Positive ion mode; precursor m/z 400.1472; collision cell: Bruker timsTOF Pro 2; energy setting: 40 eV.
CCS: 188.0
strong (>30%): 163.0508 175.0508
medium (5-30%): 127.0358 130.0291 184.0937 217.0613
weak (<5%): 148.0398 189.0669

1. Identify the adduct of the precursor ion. [M+H]+
2. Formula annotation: C21H19F2N3O3
3. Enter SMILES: O=C(CCn1[nH]c(=O)c2ccccc2c1=O)N(Cc1c(F)cccc1F)C1CC1
